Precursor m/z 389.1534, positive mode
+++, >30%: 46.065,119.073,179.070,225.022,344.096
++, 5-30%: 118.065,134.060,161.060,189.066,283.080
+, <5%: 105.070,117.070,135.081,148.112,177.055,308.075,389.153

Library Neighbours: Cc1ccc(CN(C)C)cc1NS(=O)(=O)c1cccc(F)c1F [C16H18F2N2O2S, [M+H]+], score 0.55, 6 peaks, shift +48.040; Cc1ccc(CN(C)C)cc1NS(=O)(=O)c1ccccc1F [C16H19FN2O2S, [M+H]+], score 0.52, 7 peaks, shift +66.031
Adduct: [M+H]+
Neutral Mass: 388.1457
Formula: C20H24N2O4S
Fragments: 344.096 C18H18NO4S+, 119.073 C8H9N+, 46.065 C2H8N+
Neutral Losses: C2H7N (dimethylamine or ethylamine) to 344.096
Groups: carboxylic acid, tertiary amine, sulfonamide, benzene ring
Smiles: c1ccccc1C(CNS(=O)(=O)c1cc(C(=O)O)cc2c1CCC2)N(C)C
Instrument: Orbitrap ID-X
Collision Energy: NCE 30
